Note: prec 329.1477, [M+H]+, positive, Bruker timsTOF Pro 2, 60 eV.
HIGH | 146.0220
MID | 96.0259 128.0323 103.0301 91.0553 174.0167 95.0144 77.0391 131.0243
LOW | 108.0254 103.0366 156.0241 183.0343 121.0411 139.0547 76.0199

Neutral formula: C16H19F3N2O2
Deduced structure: CCOC1CC2(CCN(C(=O)c3cccnc3C(F)(F)F)C2)C1
